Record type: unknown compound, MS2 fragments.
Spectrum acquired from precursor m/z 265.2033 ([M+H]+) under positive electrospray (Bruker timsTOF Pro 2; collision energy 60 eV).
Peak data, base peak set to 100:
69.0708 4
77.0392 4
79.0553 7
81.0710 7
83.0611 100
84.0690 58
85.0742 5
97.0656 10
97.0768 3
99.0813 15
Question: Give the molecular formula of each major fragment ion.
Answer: 99.0813 C6H11O+; 97.0656 C6H9O+; 84.0690 C4H8N2+; 83.0611 C4H7N2+; 81.0710 C6H9+; 79.0553 C6H7+; 77.0392 C6H5+; 69.0708 C5H9+
Question: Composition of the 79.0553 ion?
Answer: C6H7+
Question: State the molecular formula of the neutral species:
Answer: C14H24N4O
Question: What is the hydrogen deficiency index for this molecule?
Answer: 5
Question: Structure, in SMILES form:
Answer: Cn1ccnc1C1CNCCN1CC1CCOCC1
Question: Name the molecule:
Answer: 2-(1-methyl-1H-imidazol-2-yl)-1-[(oxan-4-yl)methyl]piperazine
